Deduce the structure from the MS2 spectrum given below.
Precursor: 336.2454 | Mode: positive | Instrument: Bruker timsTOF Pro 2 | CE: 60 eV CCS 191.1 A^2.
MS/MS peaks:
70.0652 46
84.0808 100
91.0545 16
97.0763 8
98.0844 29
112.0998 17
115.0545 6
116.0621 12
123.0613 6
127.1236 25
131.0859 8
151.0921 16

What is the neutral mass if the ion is [M+H]+? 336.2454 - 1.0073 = 335.2381 Da.
Even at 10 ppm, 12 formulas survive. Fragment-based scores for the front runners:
C19H30FN3O +2.5 ppm, 100%
C11H29N9O3 -3.6 ppm, 83%
C19H33N3S -4.2 ppm, 92%
C22H29N3 +5.9 ppm, 92%
C12H27F2N9 +7.1 ppm, 82%
Anyone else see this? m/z 151.0921 fits C10H12F+ from C19H30FN3O but nothing from C22H29N3.
Highest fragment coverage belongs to C19H30FN3O, which deviates by +2.5 ppm and has RDBE 6.
Main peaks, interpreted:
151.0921 C10H12F+, loss of C9H19N3O
131.0859 C10H11+, loss of C9H20FN3O
127.1236 C7H15N2+, loss of C12H16FNO
112.0998 C6H12N2+, loss of C13H19FNO
98.0844 C5H10N2+, loss of C14H21FNO
97.0763 C5H9N2+, loss of C14H22FNO
91.0545 C7H7+, loss of C12H24FN3O; benzyl/tropylium
84.0808 C5H10N+, loss of C14H21FN2O
70.0652 C4H8N+, loss of C15H23FN2O
Fragment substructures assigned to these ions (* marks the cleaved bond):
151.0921 *C(C)c1cc(C)c(F)c(C)c1
131.0859 *c1c(C)cc(C(*)C)cc1C
127.1236 *CN1CCN(CC)CC1
112.0998 *N1CCN(CC)CC1
The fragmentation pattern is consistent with CCN1CCN(CCC(=O)NC(C)c2cc(C)c(F)c(C)c2)CC1, formula C19H30FN3O.
